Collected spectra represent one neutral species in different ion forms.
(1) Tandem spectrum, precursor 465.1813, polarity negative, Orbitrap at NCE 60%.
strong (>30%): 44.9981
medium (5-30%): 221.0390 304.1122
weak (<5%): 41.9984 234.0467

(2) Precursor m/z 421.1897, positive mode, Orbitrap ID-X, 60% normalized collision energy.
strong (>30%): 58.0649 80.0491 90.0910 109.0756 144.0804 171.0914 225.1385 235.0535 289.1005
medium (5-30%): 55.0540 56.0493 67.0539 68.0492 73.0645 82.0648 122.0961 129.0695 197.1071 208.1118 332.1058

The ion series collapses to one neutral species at 420.1831 from 465.1813 as [M+HCOO]-, 420.1824 from 421.1897 as [M+H]+.
Which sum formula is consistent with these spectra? C20H28N4O4S. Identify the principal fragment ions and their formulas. from the [M+H]+ precursor, 235.0535 C11H11N2O2S+; 225.1385 C15H17N2+; 171.0914 C11H11N2+; 90.0910 C4H12NO+; 58.0649 C3H8N+. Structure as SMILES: COCCCNC(=O)NC1CCN(C2=NS(=O)(=O)C(c3ccccc3)=C2C)CC1. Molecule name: 1-(3-METHOXYPROPYL)-3-[1-(4-METHYL-1,1-DIOXIDO-5-PHENYL-3-ISOTHIAZOLYL)-4-PIPERIDINYL]UREA.
